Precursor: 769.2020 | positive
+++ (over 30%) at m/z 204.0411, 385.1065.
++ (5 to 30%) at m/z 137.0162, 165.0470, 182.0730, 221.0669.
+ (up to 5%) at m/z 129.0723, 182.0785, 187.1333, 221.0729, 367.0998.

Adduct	[2M+H]+
Formula	C19H17ClN4O3
Smiles	Clc1ccc(C2(CNC(=O)c3cc(C)c4c(=O)[nH]c(O)nc4n3)CC2)cc1
Instrument	Bruker timsTOF Pro 2
Collision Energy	stepped 20/40/60 eV
